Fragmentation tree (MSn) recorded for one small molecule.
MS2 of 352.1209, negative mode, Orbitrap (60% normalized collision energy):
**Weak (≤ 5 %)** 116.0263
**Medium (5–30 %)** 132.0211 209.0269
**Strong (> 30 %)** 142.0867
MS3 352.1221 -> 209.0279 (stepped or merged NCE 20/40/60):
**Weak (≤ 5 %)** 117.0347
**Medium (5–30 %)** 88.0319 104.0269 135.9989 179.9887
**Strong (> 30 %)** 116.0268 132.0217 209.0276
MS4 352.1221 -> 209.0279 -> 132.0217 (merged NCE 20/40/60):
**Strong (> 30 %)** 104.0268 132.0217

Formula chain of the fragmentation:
C17H22NO5S- -(C7H13NO2)-> C10H9O3S-
{"adduct": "[M-H]-", "formula": "C17H23NO5S", "smiles": "CCS(=O)(=O)c1ccc(CC(=O)NC2(C(=O)O)CCCCC2)cc1"}
